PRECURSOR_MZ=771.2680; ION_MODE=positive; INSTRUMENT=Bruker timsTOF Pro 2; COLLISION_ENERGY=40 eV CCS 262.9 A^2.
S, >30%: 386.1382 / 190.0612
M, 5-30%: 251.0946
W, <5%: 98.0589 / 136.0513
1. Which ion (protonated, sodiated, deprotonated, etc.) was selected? [2M+H]+
2. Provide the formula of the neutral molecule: C19H20ClN5O2
3. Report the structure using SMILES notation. N1CCN(C(=O)CCn2nc3ccccn3c2=O)C(c2cccc(Cl)c2)C1
